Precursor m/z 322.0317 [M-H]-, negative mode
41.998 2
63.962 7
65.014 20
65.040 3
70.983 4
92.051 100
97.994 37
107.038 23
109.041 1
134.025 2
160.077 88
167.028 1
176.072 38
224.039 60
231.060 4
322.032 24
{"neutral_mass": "323.0398", "formula": "C13H13N3O3S2", "fragments": "224.039 C10H10NO3S-; 160.077 C10H10NO-; 97.994 C3H2N2S-; 92.051 C6H6N-; 63.962 O2S-", "diagnostic_ions": "41.998 = cyanate", "rdbe": "9", "smiles": "C(=O)(Nc1ccc(S(=O)(=O)Nc2nccs2)cc1)C1CC1", "instrument": "Orbitrap ID-X, MSn scans merged into one pseudo-MS2", "collision_energy": "NCE 20/30/40/45/60 merged"}
